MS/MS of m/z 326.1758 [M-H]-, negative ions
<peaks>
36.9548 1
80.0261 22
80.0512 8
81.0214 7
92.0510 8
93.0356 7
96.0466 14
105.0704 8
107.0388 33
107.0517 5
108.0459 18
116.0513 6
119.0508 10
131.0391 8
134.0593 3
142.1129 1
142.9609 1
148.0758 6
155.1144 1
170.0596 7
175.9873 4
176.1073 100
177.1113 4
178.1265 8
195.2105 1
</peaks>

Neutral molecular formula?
C20H25NO3
Q: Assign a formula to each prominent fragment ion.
176.1073 C11H14NO-; 107.0388 C6H5NO-; 80.0261 C5H4O-
Any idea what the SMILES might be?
CC(c1ccccc1)C1CCCCCN1Cc1cc(C(=O)O)co1
Which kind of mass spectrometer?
Bruker timsTOF Pro 2
Energy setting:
60 eV
CCS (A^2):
190.2
